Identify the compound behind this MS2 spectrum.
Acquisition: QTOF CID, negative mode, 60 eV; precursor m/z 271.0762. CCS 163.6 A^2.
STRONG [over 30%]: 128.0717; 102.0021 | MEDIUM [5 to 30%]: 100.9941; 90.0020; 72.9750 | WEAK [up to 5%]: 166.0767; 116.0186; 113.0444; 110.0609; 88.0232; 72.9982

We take [M-H]-, so the intact neutral weighs 271.0762 + 1.0073 = 272.0835 Da.
Mass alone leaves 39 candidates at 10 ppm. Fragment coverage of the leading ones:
C11H16N2O4S +1.5 ppm, 100%
C8H17FN2O5S -2.7 ppm, 100%
C6H17ClN6O2S +4.6 ppm, 100%
C9H13FN6OS -7.7 ppm, 100%
Result: C11H16N2O4S (+1.5 ppm, RDBE 5). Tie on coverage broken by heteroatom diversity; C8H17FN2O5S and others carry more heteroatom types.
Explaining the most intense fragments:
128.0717 C6H10NO2-, loss of C5H5NO2S
102.0021 C3H4NOS-, loss of C8H11NO3
100.9941 C3H3NOS-, loss of C8H12NO3
90.0020 C2H4NOS-, loss of C9H11NO3
72.9750 C2HOS-, loss of C9H14N2O3
Fragment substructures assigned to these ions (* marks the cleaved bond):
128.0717 *NC1(C(=O)O)CCCC1
102.0021 *N1CSCC1=O
100.9941 *N1CSCC1=O
72.9750 *SCC(*)=O
Candidate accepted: O=C(CN1CSCC1=O)NC1(C(=O)O)CCCC1, C11H16N2O4S.
